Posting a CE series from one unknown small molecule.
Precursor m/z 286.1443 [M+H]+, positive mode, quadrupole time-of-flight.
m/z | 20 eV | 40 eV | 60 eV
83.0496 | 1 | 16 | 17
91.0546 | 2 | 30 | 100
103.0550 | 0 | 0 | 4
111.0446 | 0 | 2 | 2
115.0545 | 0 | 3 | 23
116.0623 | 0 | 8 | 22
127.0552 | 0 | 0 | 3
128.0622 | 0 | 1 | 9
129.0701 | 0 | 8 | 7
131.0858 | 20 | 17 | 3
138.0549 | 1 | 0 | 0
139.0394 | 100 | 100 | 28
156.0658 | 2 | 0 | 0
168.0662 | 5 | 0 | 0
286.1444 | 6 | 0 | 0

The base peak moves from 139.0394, C7H7O3+, at the lowest energy to 91.0546, C7H7+, at the highest.
Major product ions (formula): 139.0394 C7H7O3+; 131.0858 C10H11+; 116.0623 C9H8+; 115.0545 C9H7+; 91.0546 C7H7+; 83.0496 C5H7O+. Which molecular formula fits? C17H19NO3. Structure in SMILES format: Cc1cc(CO)oc1C(=O)NCC1CC1c1ccccc1.
